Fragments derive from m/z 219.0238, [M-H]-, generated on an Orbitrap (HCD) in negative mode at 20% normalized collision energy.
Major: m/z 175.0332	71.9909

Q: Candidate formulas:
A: C10H5F5 (-0.3 ppm), C6H11ClF2O4 (-1.4 ppm), C10H8N2O2S (+1.9 ppm); 11 CHNOPSFCl formulas within 5 ppm
Q: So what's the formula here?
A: C10H8N2O2S
Q: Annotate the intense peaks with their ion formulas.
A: 175.0332 C9H7N2S-
Q: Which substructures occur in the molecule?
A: carboxylic acid; benzene ring
Q: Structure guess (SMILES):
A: c1(-c2ccccc2)nsc(C(=O)O)c1N
Q: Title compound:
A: 4-amino-3-phenyl-1,2-thiazole-5-carboxylic acid
